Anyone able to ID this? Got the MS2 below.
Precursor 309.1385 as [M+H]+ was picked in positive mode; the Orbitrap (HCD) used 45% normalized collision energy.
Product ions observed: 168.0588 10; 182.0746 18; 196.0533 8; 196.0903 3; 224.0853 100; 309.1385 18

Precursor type [M+H]+; M(neutral) = 309.1385 - 1.0073 = 308.1312 Da.
Only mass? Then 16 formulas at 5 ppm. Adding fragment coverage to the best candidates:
C14H20N4O2S +1.7 ppm, 100%
C13H22ClFN2O3 +3.0 ppm, 100%
C12H22FN2O4P +3.6 ppm, 100%
C9H21ClN8S +4.5 ppm, 94%
Tie-break: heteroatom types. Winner C14H20N4O2S (+1.7 ppm, RDBE 7); runner-up C13H22ClFN2O3 needs more element kinds.
Main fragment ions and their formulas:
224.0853 C10H14N3OS+, loss of C4H7NO
196.0903 C9H14N3S+, loss of C5H7NO2
196.0533 C8H10N3OS+, loss of C6H11NO
182.0746 C8H12N3S+, loss of C6H9NO2
168.0588 C7H10N3S+, loss of C7H11NO2
Portions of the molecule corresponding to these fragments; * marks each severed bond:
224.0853 *C1CN(c2cc(C)nc(SC)n2)CCO1
196.0903 *CCN(C*)c1cc(C)nc(SC)n1
196.0533 *OCCN(*)c1cc(C)nc(SC)n1
Pretty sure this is CSc1nc(C)cc(N2CCOC(C(=O)NC3CC3)C2)n1 - formula checks out as C14H20N4O2S.
